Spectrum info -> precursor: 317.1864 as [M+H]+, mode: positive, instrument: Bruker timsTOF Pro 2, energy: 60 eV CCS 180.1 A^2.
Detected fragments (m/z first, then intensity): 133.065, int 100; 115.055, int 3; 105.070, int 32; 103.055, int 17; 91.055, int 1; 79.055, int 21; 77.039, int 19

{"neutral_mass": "316.1787", "precursor_ion": "C18H25N2O3+", "fragments": "133.065 C9H9O+; 115.055 C9H7+; 105.070 C8H9+; 103.055 C8H7+; 79.055 C6H7+; 77.039 C6H5+", "diagnostic_ions": "77.039 = phenyl", "formula": "C18H24N2O3", "rdbe": "8", "groups": "amide, tertiary amine, benzene ring, piperazine", "smiles": "O=C(C1CCCO1)N1CCN(Cc2ccc3c(c2)CCO3)CC1"}
